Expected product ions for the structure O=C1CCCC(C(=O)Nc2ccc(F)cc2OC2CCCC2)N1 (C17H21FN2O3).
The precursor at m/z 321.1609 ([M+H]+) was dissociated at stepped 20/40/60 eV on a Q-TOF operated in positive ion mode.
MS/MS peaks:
mass	intensity
70.065	0.063
98.060	1.000
123.092	0.048
128.051	0.059
218.061	0.021
235.088	0.031
253.099	0.616
CCS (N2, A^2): 181.1
